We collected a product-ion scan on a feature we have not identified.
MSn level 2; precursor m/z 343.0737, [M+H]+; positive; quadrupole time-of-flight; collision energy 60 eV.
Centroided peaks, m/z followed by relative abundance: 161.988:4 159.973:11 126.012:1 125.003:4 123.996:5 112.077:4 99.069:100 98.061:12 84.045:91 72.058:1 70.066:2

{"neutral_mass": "342.0650", "precursor_ion": "C14H17Cl2N4O2+", "fragments": "161.988 C6H6Cl2N+, 159.973 C6H4Cl2N+, 123.996 C6H3ClN+, 112.077 C6H10NO+, 98.061 C5H8NO+, 84.045 C4H6NO+", "formula": "C14H16Cl2N4O2", "rdbe": "8", "groups": "tertiary amine; pyridine; morpholine; aryl chloride", "smiles": "Cc1noc(C2C(C)OCCN2Cc2ncc(Cl)cc2Cl)n1"}
